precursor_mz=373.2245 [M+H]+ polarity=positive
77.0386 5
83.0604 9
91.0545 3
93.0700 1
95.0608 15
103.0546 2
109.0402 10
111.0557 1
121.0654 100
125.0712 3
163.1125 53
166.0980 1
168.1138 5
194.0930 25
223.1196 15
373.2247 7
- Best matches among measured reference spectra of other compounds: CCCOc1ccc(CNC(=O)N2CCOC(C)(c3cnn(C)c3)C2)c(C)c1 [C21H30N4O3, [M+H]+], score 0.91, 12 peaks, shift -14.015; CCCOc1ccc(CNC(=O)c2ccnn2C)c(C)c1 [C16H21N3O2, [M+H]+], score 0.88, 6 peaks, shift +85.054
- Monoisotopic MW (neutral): 372.2161
- Candidate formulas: C20H28N4O3 (+2.9 ppm), C15H34F2N4S2 (-5.6 ppm), C20H31ClF2N2 (+7.6 ppm); 48 CHNOPSFCl formulas within 10 ppm
- Formula: C20H28N4O3
- Report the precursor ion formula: C20H29N4O3+
- Which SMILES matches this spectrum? CCCOc1ccc(CNC(=O)N2CCOC(c3cnn(C)c3)C2)c(C)c1
- Which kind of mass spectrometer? Bruker timsTOF Pro 2
- Collision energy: 20/40/60 eV combined
- CCS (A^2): 183.3
